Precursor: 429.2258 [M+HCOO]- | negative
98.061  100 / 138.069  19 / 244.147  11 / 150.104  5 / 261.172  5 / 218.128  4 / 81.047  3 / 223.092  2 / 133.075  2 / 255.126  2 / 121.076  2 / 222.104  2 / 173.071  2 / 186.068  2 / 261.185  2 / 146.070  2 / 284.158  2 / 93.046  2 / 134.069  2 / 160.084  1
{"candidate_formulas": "C20H28N6O2 (+0.6 ppm), C18H33N4O3P (-3.7 ppm), C19H33ClN4O2 (-4.2 ppm), C18H38Cl2N2O2 (-8.9 ppm); 53 CHNOPSFCl formulas within 10 ppm", "formula": "C20H28N6O2", "fragments": "261.172 C14H21N4O-; 244.147 C14H18N3O-; 218.128 C12H16N3O-; 150.104 C8H12N3-; 138.069 C6H8N3O-; 98.061 C5H8NO-; 81.047 C4H5N2-", "groups": "amide; pyrrolidine; imidazole; pyrazole", "smiles": "Cc1cnn(CC(=O)N2CC(CNC(=O)C3(C)CC3)C(c3cncn3C)C2)c1", "instrument": "Bruker timsTOF Pro 2", "collision_energy": "60 eV", "ccs": "205.3"}
